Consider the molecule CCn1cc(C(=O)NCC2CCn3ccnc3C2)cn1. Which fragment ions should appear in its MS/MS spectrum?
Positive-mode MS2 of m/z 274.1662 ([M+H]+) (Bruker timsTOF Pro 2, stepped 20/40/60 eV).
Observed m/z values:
Ion m/z = 274.1670; 256.1561; 135.0920; 123.0557; 121.0764; 120.0679; 119.0606; 95.0242
Height = 100; 7; 14; 80; 11; 4; 6; 75
label = C14H20N5O+; C14H18N5+; C8H11N2+; C6H7N2O+; C7H9N2+; C7H8N2+; C7H7N2+; C4H3N2O+
